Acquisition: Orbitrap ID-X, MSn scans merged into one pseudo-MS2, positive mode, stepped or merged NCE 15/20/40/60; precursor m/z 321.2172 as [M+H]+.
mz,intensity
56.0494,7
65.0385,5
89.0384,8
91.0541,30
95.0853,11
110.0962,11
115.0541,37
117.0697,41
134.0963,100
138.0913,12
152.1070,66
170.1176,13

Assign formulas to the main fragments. 152.1070 C9H14NO+; 134.0963 C9H12N+; 117.0697 C9H9+; 115.0541 C9H7+; 91.0541 C7H7+
Which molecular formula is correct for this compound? C18H28N2O3
Proposed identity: Dap-NE
SMILES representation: COC(C1CCCN1)C(C)C(=O)NC(C)C(O)c1ccccc1
